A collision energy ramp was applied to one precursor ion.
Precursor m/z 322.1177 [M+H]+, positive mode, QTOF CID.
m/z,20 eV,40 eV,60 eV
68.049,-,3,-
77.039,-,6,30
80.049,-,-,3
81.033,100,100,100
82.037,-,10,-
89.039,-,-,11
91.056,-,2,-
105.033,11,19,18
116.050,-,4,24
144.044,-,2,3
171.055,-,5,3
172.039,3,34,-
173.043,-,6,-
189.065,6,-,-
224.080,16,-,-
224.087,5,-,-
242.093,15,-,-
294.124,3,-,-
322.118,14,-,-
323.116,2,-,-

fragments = 242.093 C13H12N3O2+; 224.080 C13H10N3O+; 172.039 C10H6NO2+; 116.050 C8H6N+; 105.033 C7H5O+; 81.033 C5H5O+; 77.039 C6H5+
formula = C18H15N3O3
smiles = N#CCCN(Cc1ccco1)C(=O)c1cc(-c2ccccc2)on1
name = N-(2-cyanoethyl)-N-[(furan-2-yl)methyl]-5-phenyl-1,2-oxazole-3-carboxamide
